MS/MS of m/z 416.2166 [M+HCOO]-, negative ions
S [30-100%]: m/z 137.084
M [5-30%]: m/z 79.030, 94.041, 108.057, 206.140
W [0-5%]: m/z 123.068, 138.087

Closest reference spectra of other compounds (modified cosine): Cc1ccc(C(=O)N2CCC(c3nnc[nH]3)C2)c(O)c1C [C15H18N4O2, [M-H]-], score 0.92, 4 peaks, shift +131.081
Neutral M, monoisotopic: 371.2182
Formula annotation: C17H25N9O
State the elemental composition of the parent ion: C18H26N9O3-
Assign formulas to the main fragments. 206.140 C10H16N5-; 137.084 C6H9N4-; 108.057 C5H6N3-; 94.041 C4H4N3-; 79.030 C4H3N2-
Hydrogen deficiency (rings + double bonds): 10
Structure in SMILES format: C(NC(=O)NCCNc1cnccn1)C1CCCN1c1cc(NC)ncn1
Instrument: Bruker timsTOF Pro 2
Which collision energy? 60 eV
Collision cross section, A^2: 203.3
